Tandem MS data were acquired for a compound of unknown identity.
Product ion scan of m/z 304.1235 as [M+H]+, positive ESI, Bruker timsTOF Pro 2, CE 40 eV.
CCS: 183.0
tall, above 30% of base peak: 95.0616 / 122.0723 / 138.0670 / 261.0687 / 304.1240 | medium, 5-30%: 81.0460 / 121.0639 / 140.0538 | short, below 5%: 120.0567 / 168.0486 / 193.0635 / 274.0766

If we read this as [M+H]+, the neutral should be 304.1235 - 1.0073 = 303.1162 Da.
Of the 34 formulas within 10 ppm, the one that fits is C14H17N5OS (+2.8 ppm, RDBE 9).
Annotated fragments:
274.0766 C12H12N5OS+, loss of C2H6
261.0687 C11H11N5OS+, loss of C3H7
140.0538 C7H10NS+, loss of C7H8N4O
95.0616 C5H7N2+, loss of C9H11N3OS
81.0460 C4H5N2+, loss of C10H13N3OS
Proposed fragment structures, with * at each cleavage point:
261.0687 *Cc1ncc(-c2nc(Cc3cncn3C)no2)s1
140.0538 *c1cnc(CC(C)C)s1
95.0616 *Cc1cncn1C
81.0460 *c1cncn1C
Identified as CC(C)Cc1ncc(-c2nc(Cc3cncn3C)no2)s1 (molecular formula C14H17N5OS).
